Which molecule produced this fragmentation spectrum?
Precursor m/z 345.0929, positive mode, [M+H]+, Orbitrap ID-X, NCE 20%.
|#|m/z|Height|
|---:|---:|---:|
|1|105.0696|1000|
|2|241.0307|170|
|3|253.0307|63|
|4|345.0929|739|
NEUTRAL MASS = 344.0862
PRECURSOR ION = C17H18ClN4S+
FORMULA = C17H17ClN4S
SMILES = Cc1ccccc1CSc1nnc(Cc2ccc(Cl)cc2)n1N
